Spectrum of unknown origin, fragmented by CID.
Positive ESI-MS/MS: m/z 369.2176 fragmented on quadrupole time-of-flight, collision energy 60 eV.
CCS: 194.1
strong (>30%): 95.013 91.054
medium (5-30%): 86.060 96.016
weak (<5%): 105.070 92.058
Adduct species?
[M+H]+
Molecular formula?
C22H28N2O3
Write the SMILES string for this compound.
C1CCCC(CNC(=O)CCCNC(=O)c2ccco2)(c2ccccc2)C1
Proper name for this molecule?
4-[(furan-2-yl)formamido]-N-[(1-phenylcyclohexyl)methyl]butanamide
